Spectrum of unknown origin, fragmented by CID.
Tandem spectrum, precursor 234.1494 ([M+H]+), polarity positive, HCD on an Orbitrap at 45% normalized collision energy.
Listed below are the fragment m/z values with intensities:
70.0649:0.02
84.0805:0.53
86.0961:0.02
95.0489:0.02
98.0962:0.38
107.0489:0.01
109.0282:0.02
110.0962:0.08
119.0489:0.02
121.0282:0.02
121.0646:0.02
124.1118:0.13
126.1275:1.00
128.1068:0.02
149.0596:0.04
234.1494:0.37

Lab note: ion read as [M+H]+, so M = 234.1494 - 1.0073 = 233.1421 Da.
We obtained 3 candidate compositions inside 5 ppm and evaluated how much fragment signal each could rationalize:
C7H19N7S -0.6 ppm, 44%
C14H19NO2 +2.3 ppm, 100%
C11H20FNO3 -2.6 ppm, 93%
Most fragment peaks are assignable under C14H19NO2, so it is kept (+2.3 ppm, RDBE 6).
Proposed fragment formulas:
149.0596 C9H9O2+, loss of piperidine (C5H11N)
126.1275 C8H16N+, loss of C6H4O2
124.1118 C8H14N+, loss of C6H6O2
110.0962 C7H12N+, loss of C7H8O2
98.0962 C6H12N+, loss of C8H8O2
84.0805 C5H10N+, loss of C9H10O2; tetrahydropyridinium (piperidine type)
The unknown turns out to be Piperoxan; its formula is C14H19NO2 and its SMILES is c1ccc2c(c1)OCC(CN1CCCCC1)O2.
